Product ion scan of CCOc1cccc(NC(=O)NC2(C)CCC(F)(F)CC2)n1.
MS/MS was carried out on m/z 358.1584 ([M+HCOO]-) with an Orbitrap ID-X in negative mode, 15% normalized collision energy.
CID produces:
44.9977: 69.2%
137.0716: 93.9% C7H9N2O-
312.1530: 100.0% C15H20F2N3O2-
358.1587: 3.4%
